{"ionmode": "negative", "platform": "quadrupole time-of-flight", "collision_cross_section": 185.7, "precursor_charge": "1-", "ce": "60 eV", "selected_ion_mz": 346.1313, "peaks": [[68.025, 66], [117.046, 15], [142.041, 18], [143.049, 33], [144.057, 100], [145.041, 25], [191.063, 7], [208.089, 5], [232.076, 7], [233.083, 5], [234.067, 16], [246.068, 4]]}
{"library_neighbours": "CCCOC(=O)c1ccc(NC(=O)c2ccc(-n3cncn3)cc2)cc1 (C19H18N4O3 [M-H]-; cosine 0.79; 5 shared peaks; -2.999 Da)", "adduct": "[M-H]-", "formula": "C19H17N5O2", "precursor_ion": "C19H16N5O2-", "fragments": "144.057 C8H6N3-, 143.049 C10H7O-, 68.025 C2H2N3-", "smiles": "O=C(Nc1ccccc1C(=O)NC1CC1)c1ccc(-n2cncn2)cc1"}
